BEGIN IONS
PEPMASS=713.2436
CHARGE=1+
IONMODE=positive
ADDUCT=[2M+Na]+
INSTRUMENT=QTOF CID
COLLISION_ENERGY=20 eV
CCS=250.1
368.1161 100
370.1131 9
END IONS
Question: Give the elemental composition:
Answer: C16H19N5O2S
